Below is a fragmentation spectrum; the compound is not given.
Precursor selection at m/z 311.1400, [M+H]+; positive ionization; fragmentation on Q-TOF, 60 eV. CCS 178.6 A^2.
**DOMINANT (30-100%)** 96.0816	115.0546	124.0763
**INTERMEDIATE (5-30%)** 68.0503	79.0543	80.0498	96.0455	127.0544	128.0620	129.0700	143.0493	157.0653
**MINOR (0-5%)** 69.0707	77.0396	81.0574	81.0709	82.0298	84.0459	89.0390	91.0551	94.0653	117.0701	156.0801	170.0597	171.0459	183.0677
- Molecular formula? C18H18N2O3
- Structure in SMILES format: O=C(NC1CC(=O)N(C2CC2)C1)c1cccc(-c2ccoc2)c1
